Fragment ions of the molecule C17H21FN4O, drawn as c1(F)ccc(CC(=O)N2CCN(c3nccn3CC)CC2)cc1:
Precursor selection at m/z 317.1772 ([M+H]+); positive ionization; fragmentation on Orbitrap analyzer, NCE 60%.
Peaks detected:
BIG PEAKS: 109.0444 [C7H6F+] 138.1023 [C7H12N3+] 181.1446 [C9H17N4+]
MID-SIZE PEAKS: 70.0647 [C4H8N+] 84.0552 110.0708 [C5H8N3+] 112.0865 [C5H10N3+] 124.0865 [C6H10N3+] 136.0866 [C7H10N3+] 153.1132 [C7H13N4+] 179.1291 [C9H15N4+]
SMALL PEAKS: 96.0552 [C4H6N3+]
